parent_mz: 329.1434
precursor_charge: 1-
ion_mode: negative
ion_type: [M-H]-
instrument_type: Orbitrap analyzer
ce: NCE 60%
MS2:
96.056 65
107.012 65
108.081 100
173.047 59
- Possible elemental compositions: C14H20F2N4O3 (+1.0 ppm), C12H22F4N4S (+1.7 ppm), C14H28F2O2S2 (+2.4 ppm), C12H25F2N2O4P (-4.0 ppm), C8H21F2N8O2P (+4.1 ppm); 24 CHNOPSFCl formulas within 5 ppm
- Composition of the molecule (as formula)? C14H20F2N4O3
- MS2 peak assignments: 108.081 C7H10N-, 96.056 C4H6N3-
- Which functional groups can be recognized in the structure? urea; morpholine; pyrazole
- Proposed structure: Cn1ncc(NC(=O)N2CCOC(C3CCCO3)C2)c1C(F)F
